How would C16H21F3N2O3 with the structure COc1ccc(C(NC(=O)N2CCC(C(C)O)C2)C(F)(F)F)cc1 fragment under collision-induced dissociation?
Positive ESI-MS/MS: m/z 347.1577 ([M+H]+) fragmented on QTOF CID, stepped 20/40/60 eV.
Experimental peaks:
98.0970	25 C6H12N+
109.0445	3
116.1074	17 C6H14NO+
139.0559	50
142.0870	29 C7H12NO2+
189.0527	100 C9H8F3O+
329.1475	6 C16H20F3N2O2+
347.1589	44 C16H22F3N2O3+
Collision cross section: 258.0
